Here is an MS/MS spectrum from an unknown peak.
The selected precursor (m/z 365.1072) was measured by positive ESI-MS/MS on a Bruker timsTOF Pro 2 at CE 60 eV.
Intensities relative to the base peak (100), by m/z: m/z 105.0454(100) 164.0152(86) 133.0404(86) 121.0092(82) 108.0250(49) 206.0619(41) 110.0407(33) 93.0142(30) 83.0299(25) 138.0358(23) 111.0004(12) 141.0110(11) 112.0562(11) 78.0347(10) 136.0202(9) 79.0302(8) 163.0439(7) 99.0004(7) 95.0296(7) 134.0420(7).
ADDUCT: [M+H]+
PRECURSOR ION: C18H19ClFN2O3+
FORMULA: C18H18ClFN2O3
RDBE: 10
GROUPS: amide; benzene ring; aryl fluoride; aryl chloride
SMILES: CC(C)C(Oc1ccc(Cl)cc1)C(=O)Nc1ccc(F)c(C(N)=O)c1
NAME: 5-[2-(4-chlorophenoxy)-3-methylbutanamido]-2-fluorobenzamide
